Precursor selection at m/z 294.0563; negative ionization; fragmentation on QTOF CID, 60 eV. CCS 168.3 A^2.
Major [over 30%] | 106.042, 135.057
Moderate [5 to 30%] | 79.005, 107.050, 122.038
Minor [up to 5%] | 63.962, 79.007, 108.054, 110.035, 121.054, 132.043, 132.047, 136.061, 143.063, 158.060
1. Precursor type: [M-H]-
2. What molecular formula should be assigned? C12H13N3O4S
3. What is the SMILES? c1cc(NS(=O)(=O)c2ccc(OC)c(C)c2)nnc1O
